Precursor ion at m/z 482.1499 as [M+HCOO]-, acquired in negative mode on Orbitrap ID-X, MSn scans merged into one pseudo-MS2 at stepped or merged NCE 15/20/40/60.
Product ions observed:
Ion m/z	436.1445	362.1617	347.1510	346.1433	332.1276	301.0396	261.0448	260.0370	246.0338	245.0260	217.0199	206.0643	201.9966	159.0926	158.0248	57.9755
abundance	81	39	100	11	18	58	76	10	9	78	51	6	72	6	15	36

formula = C22H23N5O3S
smiles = COc1cccc2cc(-c3nnc(SCC(=O)Nc4ccccc4C(C)C)n3N)oc12
